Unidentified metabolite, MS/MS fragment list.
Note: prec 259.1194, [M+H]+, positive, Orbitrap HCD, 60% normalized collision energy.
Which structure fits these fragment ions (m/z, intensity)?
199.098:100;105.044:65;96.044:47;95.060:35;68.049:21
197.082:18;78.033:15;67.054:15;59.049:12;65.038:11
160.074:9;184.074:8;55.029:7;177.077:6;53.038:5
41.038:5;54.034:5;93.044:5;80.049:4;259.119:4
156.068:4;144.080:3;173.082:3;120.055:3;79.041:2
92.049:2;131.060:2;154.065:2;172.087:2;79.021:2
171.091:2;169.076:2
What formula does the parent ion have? C13H15N4O2+. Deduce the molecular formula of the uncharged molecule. C13H14N4O2. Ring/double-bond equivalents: 9. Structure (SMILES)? COC(=O)C1CCn2c(nnc2-c2cccnc2)C1.
